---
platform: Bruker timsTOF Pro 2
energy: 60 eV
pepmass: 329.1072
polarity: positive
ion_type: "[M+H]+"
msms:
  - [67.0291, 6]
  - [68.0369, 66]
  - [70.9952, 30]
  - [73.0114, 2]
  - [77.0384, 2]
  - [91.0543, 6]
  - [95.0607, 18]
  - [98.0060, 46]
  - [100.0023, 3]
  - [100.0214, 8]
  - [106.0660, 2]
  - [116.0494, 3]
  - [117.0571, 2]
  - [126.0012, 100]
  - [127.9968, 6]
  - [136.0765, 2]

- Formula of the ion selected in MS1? C16H17N4O2S+
- What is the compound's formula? C16H16N4O2S
- Can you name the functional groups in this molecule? amide, benzene ring, imidazole, thiazole
- Canonical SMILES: Cc1ncsc1C(=O)Nc1cccc(OCCn2ccnc2)c1
- Identity: N-{3-[2-(1H-imidazol-1-yl)ethoxy]phenyl}-4-methyl-1,3-thiazole-5-carboxamide
